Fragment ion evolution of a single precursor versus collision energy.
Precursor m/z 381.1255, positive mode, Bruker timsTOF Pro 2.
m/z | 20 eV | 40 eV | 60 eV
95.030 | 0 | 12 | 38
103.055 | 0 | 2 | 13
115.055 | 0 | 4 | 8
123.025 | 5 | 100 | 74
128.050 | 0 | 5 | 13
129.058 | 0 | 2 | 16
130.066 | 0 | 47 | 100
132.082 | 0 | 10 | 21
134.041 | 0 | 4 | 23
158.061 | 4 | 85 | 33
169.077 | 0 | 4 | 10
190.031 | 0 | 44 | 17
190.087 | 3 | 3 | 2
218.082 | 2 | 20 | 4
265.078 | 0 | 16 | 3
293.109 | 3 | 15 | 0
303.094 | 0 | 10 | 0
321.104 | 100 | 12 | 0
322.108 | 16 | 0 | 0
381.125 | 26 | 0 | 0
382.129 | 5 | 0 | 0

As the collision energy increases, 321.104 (C19H14FN2O2+) gives way to 130.066 (C9H8N+) as the dominant ion.
adduct	[M+H]+
fragments	321.104 C19H14FN2O2+; 303.094 C19H12FN2O+; 293.109 C18H14FN2O+; 265.078 C16H10FN2O+; 190.031 C10H5FNO2+; 134.041 C8H5FN+; 130.066 C9H8N+; 129.058 C9H7N+
formula	C21H17FN2O4
smiles	COC(=O)C1CCN(C(=O)c2cc(-c3ccc(F)cc3)on2)c2ccccc21
